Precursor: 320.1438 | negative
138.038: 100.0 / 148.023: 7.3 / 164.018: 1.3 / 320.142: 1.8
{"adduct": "[M-H]-", "candidate_formulas": "C16H23N3O2S (-0.1 ppm), C14H25FNO4P (+1.7 ppm), C24H19N (-2.1 ppm), C11H23F4N3OS (+4.0 ppm); 15 CHNOPSFCl formulas within 5 ppm", "formula": "C16H23N3O2S", "smiles": "C(CNC(=O)CC1Sc2ccc(C)cc2NC1=O)CN(C)C", "instrument": "Orbitrap ID-X", "collision_energy": "merged NCE 15/20/60"}
